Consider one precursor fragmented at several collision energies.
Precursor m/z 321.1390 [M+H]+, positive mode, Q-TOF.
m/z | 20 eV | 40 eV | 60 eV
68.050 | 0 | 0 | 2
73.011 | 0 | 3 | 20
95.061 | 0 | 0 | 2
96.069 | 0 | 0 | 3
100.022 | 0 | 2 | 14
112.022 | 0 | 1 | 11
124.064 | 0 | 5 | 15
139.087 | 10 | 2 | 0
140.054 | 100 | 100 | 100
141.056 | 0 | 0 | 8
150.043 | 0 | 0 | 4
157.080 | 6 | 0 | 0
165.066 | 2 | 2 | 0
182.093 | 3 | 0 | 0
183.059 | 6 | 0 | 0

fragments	140.054 C7H10NS+; 124.064 C6H8N2O+; 100.022 C4H6NS+
formula	C15H20N4O2S
smiles	COc1ncc(C)cc1NC(=O)NC(C)(C)c1nc(C)cs1
